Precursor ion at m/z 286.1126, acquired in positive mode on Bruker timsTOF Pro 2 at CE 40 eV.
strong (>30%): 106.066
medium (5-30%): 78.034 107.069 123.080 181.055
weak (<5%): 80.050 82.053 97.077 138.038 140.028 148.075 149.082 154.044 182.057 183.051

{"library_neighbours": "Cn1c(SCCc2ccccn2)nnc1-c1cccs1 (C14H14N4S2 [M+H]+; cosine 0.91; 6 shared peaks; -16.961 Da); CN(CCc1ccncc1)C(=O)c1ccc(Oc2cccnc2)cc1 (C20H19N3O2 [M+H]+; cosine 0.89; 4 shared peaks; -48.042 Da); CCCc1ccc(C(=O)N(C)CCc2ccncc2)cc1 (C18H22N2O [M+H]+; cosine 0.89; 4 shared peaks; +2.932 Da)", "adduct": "[M+H]+", "candidate_formulas": "C9H18F2N3O3P (-0.2 ppm), C14H15N5S (+1.8 ppm), C10H20FNO5S (+2.5 ppm), C10H15N5O5 (-7.0 ppm), C6H14ClF2N9 (+8.6 ppm); 27 CHNOPSFCl formulas within 10 ppm", "formula": "C14H15N5S", "fragments": "181.055 C7H9N4S+, 148.075 C7H8N4+, 106.066 C7H8N+, 78.034 C5H4N+", "smiles": "n1ccccc1CCSc1nnc2cc(C)nc(C)n12", "name": "2-[2-({5,7-dimethyl-[1,2,4]triazolo[4,3-c]pyrimidin-3-yl}sulfanyl)ethyl]pyridine"}
